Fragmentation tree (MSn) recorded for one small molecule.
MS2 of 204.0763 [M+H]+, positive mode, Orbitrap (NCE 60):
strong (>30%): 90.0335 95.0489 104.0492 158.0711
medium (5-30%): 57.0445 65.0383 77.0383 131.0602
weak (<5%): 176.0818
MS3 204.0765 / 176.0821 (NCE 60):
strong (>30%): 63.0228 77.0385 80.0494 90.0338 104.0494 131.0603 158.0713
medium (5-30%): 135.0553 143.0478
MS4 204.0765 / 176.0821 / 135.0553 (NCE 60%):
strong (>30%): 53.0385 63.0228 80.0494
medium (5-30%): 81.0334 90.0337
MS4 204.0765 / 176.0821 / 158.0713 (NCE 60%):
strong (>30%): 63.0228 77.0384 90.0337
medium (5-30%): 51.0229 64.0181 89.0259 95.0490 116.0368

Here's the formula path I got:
C10H10N3O2+, minus CO gives C9H10N3O+, minus C2H3N gives C7H7N2O+
C10H10N3O2+, minus CO gives C9H10N3O+, minus H2O gives C9H8N3+
Question: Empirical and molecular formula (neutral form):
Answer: C10H9N3O2
Question: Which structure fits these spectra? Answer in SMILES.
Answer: Cn1cnc(-c2ccc(C(=O)O)cc2)n1
